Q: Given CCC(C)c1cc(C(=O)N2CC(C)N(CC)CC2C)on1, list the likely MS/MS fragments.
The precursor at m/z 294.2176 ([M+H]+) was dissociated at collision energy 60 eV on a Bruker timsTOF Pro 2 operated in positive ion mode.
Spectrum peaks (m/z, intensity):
strong (>30%): 86.0971
medium (5-30%): 68.0141 80.0505 82.0660 94.0660 98.0970 111.0926 124.0762 126.0925 143.1555
weak (<5%): 94.0295 96.0818
